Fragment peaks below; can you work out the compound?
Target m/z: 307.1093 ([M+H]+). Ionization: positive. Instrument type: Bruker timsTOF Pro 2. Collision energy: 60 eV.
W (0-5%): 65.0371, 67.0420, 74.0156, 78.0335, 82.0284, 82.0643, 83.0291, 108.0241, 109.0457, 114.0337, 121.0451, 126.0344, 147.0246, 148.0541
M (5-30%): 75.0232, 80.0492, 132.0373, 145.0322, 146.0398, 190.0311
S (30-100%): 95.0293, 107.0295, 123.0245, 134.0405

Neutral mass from [M+H]+: 307.1093 - 1.0073 = 306.1020 Da.
Mass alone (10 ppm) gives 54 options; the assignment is C15H15FN2O4, error +1.4 ppm, RDBE 9.
Major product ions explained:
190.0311 C10H5FNO2+, loss of C5H11NO2
145.0322 C9H4FN+, loss of C6H12NO4
134.0405 C8H5FN+, loss of C7H11NO4
95.0293 C6H4F+, loss of C9H12N2O4
75.0232 C6H3+, loss of C9H13FN2O4
Annotation: OCC1CC(O)CN1C(=O)c1cc(-c2ccc(F)cc2)on1, C15H15FN2O4
